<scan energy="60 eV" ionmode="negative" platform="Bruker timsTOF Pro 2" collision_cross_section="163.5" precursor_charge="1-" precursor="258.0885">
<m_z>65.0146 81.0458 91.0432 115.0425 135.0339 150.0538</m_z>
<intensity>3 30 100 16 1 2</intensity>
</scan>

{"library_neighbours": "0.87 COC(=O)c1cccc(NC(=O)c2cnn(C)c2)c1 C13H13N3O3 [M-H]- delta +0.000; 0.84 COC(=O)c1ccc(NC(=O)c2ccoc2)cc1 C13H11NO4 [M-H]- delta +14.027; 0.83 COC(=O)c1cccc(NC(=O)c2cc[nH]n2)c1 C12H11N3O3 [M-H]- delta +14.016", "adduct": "[M-H]-", "neutral_mass": "259.0957", "formula": "C13H13N3O3", "smiles": "COC(=O)c1cccc(NC(=O)c2cc(C)n[nH]2)c1"}
